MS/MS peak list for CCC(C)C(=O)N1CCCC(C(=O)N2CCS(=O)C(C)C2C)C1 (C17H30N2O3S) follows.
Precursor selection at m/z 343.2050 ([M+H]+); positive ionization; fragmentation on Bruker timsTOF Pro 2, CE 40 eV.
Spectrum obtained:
**high (30-100%)** 84.0807	112.0759
**mid (5-30%)** 119.0495	148.0795	168.1385	196.1337	259.1477
**low (0-5%)** 70.0656	87.0261	130.0694	213.1026
